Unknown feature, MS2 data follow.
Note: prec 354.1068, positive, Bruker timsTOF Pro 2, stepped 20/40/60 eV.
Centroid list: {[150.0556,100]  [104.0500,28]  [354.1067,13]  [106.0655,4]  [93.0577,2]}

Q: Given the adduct [M+H]+, what is the neutral mass? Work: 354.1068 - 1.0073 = 353.0995 Da.
Mass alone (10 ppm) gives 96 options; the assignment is C16H14F3N3O3, error +2.3 ppm, RDBE 10.
Reading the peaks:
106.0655 C7H8N+, loss of C9H7F3N2O3
104.0500 C7H6N+, loss of C9H9F3N2O3
So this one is 2-{[2-methyl-6-(trifluoromethyl)pyridin-3-yl]formamido}-3-(pyridin-4-yl)propanoic acid, C16H14F3N3O3, with SMILES Cc1nc(C(F)(F)F)ccc1C(=O)NC(Cc1ccncc1)C(=O)O.
